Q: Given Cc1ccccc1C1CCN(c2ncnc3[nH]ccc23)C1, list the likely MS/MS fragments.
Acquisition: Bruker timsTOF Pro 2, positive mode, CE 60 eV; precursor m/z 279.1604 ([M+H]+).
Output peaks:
91.0293 (9), 91.0548 (7, C7H7+), 93.0451 (4), 105.0703 (9, C8H9+), 115.0546 (13, C9H7+), 117.0698 (4, C9H9+), 118.0405 (100, C6H4N3+), 128.0627 (6, C10H8+), 129.0698 (8, C10H9+), 130.0775 (5, C10H10+), 147.0671 (24, C7H7N4+), 159.0670 (8, C8H7N4+)
CCS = 168.8
